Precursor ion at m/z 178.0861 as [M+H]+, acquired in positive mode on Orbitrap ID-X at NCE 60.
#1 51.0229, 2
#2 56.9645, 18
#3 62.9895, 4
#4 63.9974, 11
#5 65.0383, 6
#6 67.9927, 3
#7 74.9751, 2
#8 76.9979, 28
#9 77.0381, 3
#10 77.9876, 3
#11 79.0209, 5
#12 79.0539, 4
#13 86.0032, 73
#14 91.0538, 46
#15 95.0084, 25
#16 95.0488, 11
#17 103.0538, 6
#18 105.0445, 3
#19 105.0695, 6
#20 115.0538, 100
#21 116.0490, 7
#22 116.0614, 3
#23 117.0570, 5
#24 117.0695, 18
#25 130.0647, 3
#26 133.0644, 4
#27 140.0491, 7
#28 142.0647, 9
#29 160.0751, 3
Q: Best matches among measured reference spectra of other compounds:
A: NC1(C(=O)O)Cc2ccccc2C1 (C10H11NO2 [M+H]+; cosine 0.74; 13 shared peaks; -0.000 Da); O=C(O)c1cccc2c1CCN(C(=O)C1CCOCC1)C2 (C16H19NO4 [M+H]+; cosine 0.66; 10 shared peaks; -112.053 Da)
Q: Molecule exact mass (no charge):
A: 177.0790
Q: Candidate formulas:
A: C10H11NO2 (-0.9 ppm), C5H12ClN5 (+4.0 ppm)
Q: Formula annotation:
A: C10H11NO2
Q: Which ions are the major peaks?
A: 117.0695 C9H9+; 115.0538 C9H7+; 91.0538 C7H7+
Q: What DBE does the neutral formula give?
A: 6
Q: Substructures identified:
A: carboxylic acid, secondary amine, benzene ring
Q: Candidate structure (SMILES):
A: O=C(O)c1cccc2c1CCNC2
